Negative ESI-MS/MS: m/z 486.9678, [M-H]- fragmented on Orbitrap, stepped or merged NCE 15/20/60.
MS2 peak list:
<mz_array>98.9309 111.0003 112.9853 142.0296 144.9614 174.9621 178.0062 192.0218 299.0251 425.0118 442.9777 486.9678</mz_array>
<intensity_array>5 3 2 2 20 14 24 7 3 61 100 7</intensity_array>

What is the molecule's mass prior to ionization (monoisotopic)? 487.9767. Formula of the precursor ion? C19H14Cl3N2O5S-. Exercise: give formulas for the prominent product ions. 442.9777 C18H14Cl3N2O3S-; 178.0062 C9H5ClNO-; 144.9614 C6H3Cl2-. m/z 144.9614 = C6H3Cl2-. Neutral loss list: CO2 (carbon dioxide) to 442.9777. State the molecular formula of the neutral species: C19H15Cl3N2O5S. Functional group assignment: carboxylic acid; aniline nitrogen; sulfonamide; benzene ring; piperazine; furan; aryl chloride. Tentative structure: O=C(O)c1cc2c(Cl)c(N3CCN(S(=O)(=O)c4c(Cl)cccc4Cl)CC3)ccc2o1. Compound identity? Vonafexor.
